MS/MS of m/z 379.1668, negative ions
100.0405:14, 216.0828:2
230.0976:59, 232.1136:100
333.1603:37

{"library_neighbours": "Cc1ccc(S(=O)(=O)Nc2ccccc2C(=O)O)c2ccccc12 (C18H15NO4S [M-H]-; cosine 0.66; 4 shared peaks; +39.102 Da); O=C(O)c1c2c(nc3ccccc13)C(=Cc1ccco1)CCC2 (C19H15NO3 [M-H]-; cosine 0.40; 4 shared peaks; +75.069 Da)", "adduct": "[M+HCOO]-", "formula": "C21H22N2O2", "groups": "amide, alcohol, benzene ring, pyridine", "smiles": "C(C)(CO)NC(=O)Cc1c(C)nc2ccccc2c1-c1ccccc1", "instrument": "Bruker timsTOF Pro 2", "collision_energy": "stepped 20/40/60 eV", "ccs": "195.5"}
